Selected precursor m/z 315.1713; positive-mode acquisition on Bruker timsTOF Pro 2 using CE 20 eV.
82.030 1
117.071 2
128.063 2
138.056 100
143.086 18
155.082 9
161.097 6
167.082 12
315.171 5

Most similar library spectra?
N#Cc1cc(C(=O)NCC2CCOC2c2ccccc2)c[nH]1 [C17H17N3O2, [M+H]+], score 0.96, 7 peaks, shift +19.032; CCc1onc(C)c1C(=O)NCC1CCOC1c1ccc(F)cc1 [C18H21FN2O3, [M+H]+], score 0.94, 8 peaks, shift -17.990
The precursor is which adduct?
[M+H]+
Neutral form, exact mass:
314.1630
Which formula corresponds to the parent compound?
C18H22N2O3
Substructures:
amide; benzene ring
Please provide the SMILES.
CCc1onc(C)c1C(=O)NCC1CCOC1c1ccccc1
